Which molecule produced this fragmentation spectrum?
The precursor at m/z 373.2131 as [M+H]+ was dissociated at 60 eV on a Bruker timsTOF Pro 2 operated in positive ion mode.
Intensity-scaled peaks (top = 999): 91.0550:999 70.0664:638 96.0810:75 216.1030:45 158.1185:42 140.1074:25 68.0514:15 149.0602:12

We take [M+H]+, so the intact neutral weighs 373.2131 - 1.0073 = 372.2058 Da.
10 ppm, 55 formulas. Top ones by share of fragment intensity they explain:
C18H29FN2O5 -0.6 ppm, 98%
C14H28N8O2S +0.6 ppm, 98%
C21H28N2O4 +2.5 ppm, 100%
C19H25FN6O -4.2 ppm, 100%
C16H29ClN6O2 +4.8 ppm, 98%
Coverage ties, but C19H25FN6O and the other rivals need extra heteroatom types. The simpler C21H28N2O4 is right (+2.5 ppm; RDBE 9).
Peak-by-peak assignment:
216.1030 C13H14NO2+, loss of C8H15NO2
158.1185 C8H16NO2+, loss of C13H13NO2
96.0810 C6H10N+, loss of C15H19NO4
91.0550 C7H7+, loss of C14H22N2O4; benzyl/tropylium
70.0664 C4H8N+, loss of C17H21NO4; pyrrolinium (proline/pyrrolidine immonium)
Interpreted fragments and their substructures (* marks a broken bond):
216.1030 *C(=O)C1CCCN1C(=O)Cc1ccccc1
158.1185 *N1CCCC(CCC(=O)O)C1
96.0810 *CC1CCCN(*)C1
91.0550 *Cc1ccccc1
Name: 3-{1-[1-(2-phenylacetyl)pyrrolidine-2-carbonyl]piperidin-3-yl}propanoic acid; Formula: C21H28N2O4; SMILES: O=C(O)CCC1CCCN(C(=O)C2CCCN2C(=O)Cc2ccccc2)C1
